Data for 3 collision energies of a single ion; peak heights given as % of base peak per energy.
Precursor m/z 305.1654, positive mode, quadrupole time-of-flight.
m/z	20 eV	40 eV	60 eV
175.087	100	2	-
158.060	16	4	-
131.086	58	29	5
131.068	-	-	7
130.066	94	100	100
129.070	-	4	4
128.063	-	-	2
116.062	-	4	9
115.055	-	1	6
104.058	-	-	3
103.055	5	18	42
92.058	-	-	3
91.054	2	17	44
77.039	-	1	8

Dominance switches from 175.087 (C10H11N2O+) to 130.066 (C9H8N+) across the collision energy range.
Question: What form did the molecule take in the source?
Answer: [M+H]+
Question: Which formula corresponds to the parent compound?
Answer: C20H20N2O
Question: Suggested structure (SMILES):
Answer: O=C(Cc1c[nH]c2ccccc12)NC1(c2ccccc2)CCC1
